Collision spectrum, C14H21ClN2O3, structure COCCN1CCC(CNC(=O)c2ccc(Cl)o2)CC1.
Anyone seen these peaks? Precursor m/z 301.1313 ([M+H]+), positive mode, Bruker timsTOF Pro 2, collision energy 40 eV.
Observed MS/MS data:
│ mz │ Abund │
│ 81.070 │ 63 │
│ 98.097 │ 164 │
│ 124.113 │ 227 │
│ 128.975 │ 999 │
│ 154.123 │ 73 │
│ 156.139 │ 685 │
│ 158.001 │ 103 │
│ 226.063 │ 78 │
│ 269.105 │ 102 │
│ 301.129 │ 50 │
